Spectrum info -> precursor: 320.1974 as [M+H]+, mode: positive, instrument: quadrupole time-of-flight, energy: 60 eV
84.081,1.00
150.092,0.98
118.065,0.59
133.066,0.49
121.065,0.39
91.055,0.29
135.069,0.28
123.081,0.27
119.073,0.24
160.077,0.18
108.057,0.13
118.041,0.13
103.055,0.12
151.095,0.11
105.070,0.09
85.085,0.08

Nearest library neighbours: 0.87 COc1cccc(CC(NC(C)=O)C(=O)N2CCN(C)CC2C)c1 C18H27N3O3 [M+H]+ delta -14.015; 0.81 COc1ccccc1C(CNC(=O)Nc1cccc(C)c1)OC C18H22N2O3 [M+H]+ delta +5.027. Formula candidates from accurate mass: C17H25N3O3 (+1.7 ppm), C11H26N7O2P (+4.9 ppm), C17H28ClF2N (+7.2 ppm), C15H24F3N3O (+9.3 ppm); 16 CHNOPSFCl formulas within 10 ppm. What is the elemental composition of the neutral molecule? C17H25N3O3. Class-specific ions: 91.055 = benzyl/tropylium; 84.081 = tetrahydropyridinium (piperidine type). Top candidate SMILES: COc1cccc(CC(NC(C)=O)C(=O)N2CCCC(N)C2)c1.
